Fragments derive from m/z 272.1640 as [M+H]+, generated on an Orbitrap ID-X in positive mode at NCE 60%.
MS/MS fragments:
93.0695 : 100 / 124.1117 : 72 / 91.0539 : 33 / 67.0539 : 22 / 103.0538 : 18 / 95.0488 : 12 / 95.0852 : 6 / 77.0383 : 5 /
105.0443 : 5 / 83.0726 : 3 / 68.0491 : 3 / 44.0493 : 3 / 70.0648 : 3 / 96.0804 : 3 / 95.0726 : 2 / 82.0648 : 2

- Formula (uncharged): C17H21NO2
- Based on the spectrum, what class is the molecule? Alkaloids and derivatives / Tropane alkaloids
- Structural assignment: C1C(OC(=O)C(=C)c2ccccc2)CC2CCC1N2C
- Record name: Atropamine (Apoatropin)
- Has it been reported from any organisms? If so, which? Physochlaina alaica, Duboisia myoporoides, Datura stramonium, among others
